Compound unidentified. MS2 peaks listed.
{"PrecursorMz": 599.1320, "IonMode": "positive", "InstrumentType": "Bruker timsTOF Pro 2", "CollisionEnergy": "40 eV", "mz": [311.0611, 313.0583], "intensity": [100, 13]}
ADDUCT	[2M+Na]+
NEUTRAL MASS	288.0715
PRECURSOR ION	C20H32N8NaO4S4+
FORMULA	C10H16N4O2S2
RDBE	5
GROUPS	amide, thioether, morpholine
SMILES	n1nc(SCC(=O)N(C)C)sc1N1CCOCC1
